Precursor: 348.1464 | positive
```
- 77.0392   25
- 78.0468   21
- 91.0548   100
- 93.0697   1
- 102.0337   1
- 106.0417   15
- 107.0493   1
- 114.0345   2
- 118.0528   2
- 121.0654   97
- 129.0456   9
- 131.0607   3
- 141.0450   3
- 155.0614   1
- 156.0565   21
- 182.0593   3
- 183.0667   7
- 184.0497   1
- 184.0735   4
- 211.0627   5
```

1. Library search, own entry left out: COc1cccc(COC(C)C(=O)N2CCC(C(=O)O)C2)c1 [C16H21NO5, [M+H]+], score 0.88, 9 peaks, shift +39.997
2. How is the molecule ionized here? [M+H]+
3. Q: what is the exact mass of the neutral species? 347.1382
4. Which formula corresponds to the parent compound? C19H17N5O2
5. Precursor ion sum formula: C19H18N5O2+
6. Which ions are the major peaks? 211.0627 C11H7N4O+; 183.0667 C10H7N4+; 156.0565 C9H6N3+; 141.0450 C9H5N2+; 121.0654 C8H9O+; 91.0548 C7H7+; 78.0468 C6H6+; 77.0392 C6H5+
7. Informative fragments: 91.0548 = benzyl/tropylium; 77.0392 = phenyl
8. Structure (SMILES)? COc1cccc(CNC(=O)c2ccc(-n3ncc(C#N)c3N)cc2)c1
9. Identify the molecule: 4-(5-amino-4-cyano-1H-pyrazol-1-yl)-N-[(3-methoxyphenyl)methyl]benzamide
10. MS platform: Bruker timsTOF Pro 2
11. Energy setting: 60 eV
12. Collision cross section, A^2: 194.3
